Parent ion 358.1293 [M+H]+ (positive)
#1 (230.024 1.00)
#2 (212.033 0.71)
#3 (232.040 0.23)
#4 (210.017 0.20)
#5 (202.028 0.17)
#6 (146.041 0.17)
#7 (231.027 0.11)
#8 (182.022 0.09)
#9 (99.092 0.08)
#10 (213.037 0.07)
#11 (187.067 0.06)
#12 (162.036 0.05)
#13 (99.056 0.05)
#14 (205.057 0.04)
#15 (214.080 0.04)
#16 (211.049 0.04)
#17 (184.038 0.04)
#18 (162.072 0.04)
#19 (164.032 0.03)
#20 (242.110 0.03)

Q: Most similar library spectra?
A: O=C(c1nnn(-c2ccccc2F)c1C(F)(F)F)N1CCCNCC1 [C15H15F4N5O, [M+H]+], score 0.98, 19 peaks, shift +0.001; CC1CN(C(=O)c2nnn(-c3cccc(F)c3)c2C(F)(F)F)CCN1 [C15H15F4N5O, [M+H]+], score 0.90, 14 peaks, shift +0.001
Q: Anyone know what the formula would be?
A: C15H15F4N5O
Q: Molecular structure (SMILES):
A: O=C(c1nnn(-c2cccc(F)c2)c1C(F)(F)F)N1CCCNCC1
Q: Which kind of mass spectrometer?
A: Bruker timsTOF Pro 2
Q: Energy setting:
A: 40 eV
Q: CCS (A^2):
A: 180.2
